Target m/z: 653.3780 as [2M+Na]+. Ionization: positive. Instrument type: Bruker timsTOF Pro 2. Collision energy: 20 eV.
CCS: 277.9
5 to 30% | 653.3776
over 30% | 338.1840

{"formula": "C18H25N3O2", "fragments": "338.1840 C18H25N3NaO2+"}
